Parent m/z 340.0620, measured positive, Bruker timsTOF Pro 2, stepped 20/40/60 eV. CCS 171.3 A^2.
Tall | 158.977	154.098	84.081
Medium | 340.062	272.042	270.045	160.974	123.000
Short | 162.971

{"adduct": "[M+H]+", "precursor_ion": "C15H16Cl2N3O2+", "fragments": "158.977 C7H5Cl2+; 154.098 C7H12N3O+; 84.081 C5H10N+", "formula": "C15H15Cl2N3O2", "rdbe": "9", "smiles": "N1(C(=O)Cc2cccc(Cl)c2Cl)CCCCC1c1ncon1"}
